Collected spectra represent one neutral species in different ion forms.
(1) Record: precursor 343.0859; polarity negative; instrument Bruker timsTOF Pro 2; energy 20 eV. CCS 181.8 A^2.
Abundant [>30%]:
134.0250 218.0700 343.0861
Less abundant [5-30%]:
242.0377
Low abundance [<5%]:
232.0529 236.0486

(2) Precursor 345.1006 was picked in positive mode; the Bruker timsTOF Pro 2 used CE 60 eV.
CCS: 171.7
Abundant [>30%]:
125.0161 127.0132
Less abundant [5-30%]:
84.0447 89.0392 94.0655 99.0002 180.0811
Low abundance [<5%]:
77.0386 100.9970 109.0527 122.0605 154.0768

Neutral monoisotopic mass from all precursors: 344.0932 from 343.0859 as [M-H]-; 344.0933 from 345.1006 as [M+H]+.
formula	C18H17ClN2O3
fragments	from the [M+H]+ precursor, 180.0811 C13H10N+, 125.0161 C7H6Cl+, 94.0655 C6H8N+, 89.0392 C7H5+, 84.0447 C4H6NO+
smiles	O=C1CCC(C(=O)Nc2ccccc2OCc2cccc(Cl)c2)N1
